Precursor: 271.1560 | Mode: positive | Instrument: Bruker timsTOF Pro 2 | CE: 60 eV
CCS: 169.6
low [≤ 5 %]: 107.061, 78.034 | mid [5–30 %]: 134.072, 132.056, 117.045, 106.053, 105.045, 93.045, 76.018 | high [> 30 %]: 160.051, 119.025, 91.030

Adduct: [M+H]+
Candidate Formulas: C12H19FN4O2 (-1.8 ppm), C15H18N4O (+2.5 ppm), C13H23N2O2P (-3.7 ppm), C14H22O5 (+7.4 ppm), C10H24FN2O3P (-7.9 ppm); 15 CHNOPSFCl formulas within 10 ppm
Formula: C15H18N4O
Groups: urea; pyridine; imidazole
Smiles: C1(C2CC2NC(=O)Nc2ccc3nccn3c2)CC1C
